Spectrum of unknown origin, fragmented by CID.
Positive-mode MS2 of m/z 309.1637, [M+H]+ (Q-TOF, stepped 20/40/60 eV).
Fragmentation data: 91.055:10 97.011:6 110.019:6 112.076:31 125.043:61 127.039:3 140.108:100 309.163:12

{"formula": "C16H24N2O2S", "groups": "amide; tertiary amine; morpholine; thiophene", "smiles": "c1(CNC(=O)C2(N3CCOCC3)CCC2)ccc(CC)s1", "name": "N-[(5-ethylthiophen-2-yl)methyl]-1-(morpholin-4-yl)cyclobutane-1-carboxamide"}
